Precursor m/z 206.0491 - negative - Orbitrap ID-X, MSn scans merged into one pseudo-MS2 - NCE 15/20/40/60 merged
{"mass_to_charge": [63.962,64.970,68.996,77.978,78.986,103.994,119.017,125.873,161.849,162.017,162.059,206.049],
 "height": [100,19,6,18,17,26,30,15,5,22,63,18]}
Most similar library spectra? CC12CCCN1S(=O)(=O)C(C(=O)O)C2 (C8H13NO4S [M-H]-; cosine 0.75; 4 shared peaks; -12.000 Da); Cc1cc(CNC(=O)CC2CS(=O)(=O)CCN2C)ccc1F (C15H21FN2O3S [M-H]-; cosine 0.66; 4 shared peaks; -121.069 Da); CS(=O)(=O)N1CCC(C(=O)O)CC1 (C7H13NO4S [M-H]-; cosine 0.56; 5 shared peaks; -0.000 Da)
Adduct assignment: [M-H]-
Top-ranked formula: C7H13NO4S
Annotate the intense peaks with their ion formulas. 162.059 C6H12NO2S-; 119.017 C4H7O2S-; 63.962 O2S-
Structure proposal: C1CS(=O)(=O)CC(CC(=O)O)N1C
